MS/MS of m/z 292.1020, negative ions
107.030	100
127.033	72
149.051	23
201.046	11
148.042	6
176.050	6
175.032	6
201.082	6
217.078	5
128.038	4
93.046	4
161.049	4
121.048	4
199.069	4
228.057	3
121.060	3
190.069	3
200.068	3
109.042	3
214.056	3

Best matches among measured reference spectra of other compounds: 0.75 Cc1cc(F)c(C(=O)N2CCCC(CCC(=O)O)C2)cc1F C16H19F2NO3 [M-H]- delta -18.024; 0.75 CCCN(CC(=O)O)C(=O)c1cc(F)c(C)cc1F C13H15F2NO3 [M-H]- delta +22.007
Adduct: [M-H]-
Monoisotopic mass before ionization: 293.1088
Chemical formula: C13H13F2N5O
Give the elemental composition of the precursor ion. C13H12F2N5O-
Identify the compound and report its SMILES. Cc1cc(F)c(C(=O)NC(c2nn[nH]n2)C2CC2)cc1F
Instrument: Bruker timsTOF Pro 2
CE: 40 eV
Collision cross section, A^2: 170.2
